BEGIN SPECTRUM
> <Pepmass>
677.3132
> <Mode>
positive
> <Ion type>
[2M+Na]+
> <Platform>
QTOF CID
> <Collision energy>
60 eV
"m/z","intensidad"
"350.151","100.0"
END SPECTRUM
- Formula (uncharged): C15H25N3O3S
- RDBE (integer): 5
